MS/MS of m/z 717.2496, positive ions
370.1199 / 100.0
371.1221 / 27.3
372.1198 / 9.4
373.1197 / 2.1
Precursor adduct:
[2M+Na]+
Give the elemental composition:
C17H21N3O3S
Which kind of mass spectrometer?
Bruker timsTOF Pro 2
Energy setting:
20/40/60 eV combined
CCS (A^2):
244.8
